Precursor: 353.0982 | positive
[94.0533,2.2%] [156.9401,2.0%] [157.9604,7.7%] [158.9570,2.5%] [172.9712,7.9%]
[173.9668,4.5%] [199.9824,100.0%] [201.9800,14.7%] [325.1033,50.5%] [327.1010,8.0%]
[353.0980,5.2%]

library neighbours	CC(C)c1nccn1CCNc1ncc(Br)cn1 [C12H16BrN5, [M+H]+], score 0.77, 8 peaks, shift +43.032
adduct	[M+H]+
neutral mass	352.0899
formula	C15H21BrN4O
name	4-(5-bromopyrimidin-2-yl)-3-(cyclohexylmethyl)piperazin-2-one
smiles	C1CNC(=O)C(CC2CCCCC2)N1c1ncc(Br)cn1
instrument	Bruker timsTOF Pro 2
collision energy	20/40/60 eV combined
ccs	178.3
